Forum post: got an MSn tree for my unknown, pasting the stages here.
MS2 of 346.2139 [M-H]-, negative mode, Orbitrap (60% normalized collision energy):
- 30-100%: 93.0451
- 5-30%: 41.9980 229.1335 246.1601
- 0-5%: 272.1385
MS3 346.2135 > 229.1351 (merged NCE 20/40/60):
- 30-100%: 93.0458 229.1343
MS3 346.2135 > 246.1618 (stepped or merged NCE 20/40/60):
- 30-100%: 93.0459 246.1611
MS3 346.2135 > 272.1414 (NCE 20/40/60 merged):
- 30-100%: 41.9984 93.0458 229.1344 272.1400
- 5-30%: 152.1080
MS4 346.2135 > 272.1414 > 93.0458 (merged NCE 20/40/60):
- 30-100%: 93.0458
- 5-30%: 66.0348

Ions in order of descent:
C19H28N3O3- -(C5H11NO2)-> C14H17N2O-
C19H28N3O3- -(C5H8O2)-> C14H20N3O-
C19H28N3O3- -(C4H10O)-> C15H18N3O2- -(C10H13NO2)-> C5H5N2-
Question: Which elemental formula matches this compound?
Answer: C19H29N3O3
Question: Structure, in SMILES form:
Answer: CC(NC(=O)OC(C)(C)C)C1CCC(C(=O)Nc2ccncc2)CC1
